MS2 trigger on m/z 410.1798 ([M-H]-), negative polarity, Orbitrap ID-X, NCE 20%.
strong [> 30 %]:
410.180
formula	C22H23F2N5O
